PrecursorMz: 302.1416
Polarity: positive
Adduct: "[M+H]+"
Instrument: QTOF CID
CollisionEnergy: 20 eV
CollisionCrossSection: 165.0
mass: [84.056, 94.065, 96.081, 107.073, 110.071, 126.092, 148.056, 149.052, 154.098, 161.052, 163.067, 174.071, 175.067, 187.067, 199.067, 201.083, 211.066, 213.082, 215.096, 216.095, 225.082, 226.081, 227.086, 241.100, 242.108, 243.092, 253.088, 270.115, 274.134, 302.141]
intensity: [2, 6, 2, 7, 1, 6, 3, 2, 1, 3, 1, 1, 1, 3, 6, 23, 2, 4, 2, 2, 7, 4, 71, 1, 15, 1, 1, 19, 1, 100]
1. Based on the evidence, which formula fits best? C15H16FN5O
2. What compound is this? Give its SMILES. COC1CN(c2ccc(F)cc2C#N)CC1c1cn(C)nn1
